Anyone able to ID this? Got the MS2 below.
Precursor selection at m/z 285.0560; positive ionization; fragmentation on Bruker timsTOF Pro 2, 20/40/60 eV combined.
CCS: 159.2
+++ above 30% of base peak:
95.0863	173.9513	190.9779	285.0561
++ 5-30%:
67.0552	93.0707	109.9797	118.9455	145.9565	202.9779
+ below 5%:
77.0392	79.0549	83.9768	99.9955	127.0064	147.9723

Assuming [M+H-H2O]+, subtracting the adduct gives 285.0560 + 17.0033 = 302.0593 Da for the neutral.
Formula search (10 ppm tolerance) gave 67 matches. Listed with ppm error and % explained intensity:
C7H13F2N4O5P +0.4 ppm, 93%
C13H16Cl2N2O2 +1.3 ppm, 97%
C12H16ClN2O3P +1.9 ppm, 97%
C8H15FN2O7S +2.9 ppm, 87%
C11H12ClFN4O3 +3.6 ppm, 70%
Fragment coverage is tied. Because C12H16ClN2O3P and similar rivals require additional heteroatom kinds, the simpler C13H16Cl2N2O2 is chosen (+1.3 ppm; RDBE 6).
So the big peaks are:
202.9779 C7H5Cl2N2O+, loss of C6H10
190.9779 C6H5Cl2N2O+, loss of C7H10
173.9513 C6H2Cl2NO+, loss of C7H13N
145.9565 C5H2Cl2N+, loss of C8H13NO
95.0863 C7H11+, loss of C6H4Cl2N2O
Annotation: O=C(NCC1(O)CCCCC1)c1c(Cl)cncc1Cl, C13H16Cl2N2O2
